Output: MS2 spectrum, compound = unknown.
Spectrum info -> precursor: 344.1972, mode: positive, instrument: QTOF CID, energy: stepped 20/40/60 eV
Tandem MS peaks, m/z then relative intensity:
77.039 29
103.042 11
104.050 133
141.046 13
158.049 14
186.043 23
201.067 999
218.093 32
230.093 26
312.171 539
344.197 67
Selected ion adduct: [M+H]+. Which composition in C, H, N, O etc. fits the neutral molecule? C19H25N3O3. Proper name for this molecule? 4-methoxy-1-(4-methoxy-1-phenyl-1H-pyrazole-3-carbonyl)-4-methylazepane. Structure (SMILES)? C(=O)(c1nn(-c2ccccc2)cc1OC)N1CCCC(C)(OC)CC1.
